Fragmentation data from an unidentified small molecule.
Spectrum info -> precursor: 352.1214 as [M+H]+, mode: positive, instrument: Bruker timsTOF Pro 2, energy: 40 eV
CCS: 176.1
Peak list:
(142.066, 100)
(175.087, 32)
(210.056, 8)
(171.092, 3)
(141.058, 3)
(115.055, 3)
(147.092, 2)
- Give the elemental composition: C20H18ClN3O
- Structural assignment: c1(Cl)ccccc1C1C(=O)NCCN1Cc1cccc2cccnc12
